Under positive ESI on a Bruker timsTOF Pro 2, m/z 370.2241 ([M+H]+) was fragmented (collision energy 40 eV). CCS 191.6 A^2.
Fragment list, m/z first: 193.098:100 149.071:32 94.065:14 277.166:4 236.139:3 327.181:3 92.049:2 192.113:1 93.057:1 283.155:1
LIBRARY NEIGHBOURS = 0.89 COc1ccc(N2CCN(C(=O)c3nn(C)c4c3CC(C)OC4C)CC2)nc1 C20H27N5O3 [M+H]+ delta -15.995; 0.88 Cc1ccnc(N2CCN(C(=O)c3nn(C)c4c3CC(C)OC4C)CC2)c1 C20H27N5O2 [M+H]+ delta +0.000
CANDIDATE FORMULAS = C20H27N5O2 (+0.9 ppm), C20H35NOS2 (+2.2 ppm), C17H33F2NO3S (+5.2 ppm), C17H31N5O2S (-8.2 ppm); 34 CHNOPSFCl formulas within 10 ppm
FORMULA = C20H27N5O2
FRAGMENTS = 277.166 C14H21N4O2+, 236.139 C12H18N3O2+, 193.098 C10H13N2O2+, 149.071 C8H9N2O+, 94.065 C6H8N+
GROUPS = amide; tertiary amine; pyridine; piperazine; pyrazole
SMILES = CC1Cc2c(C(=O)N3CCN(Cc4cccnc4)CC3)nn(C)c2C(C)O1
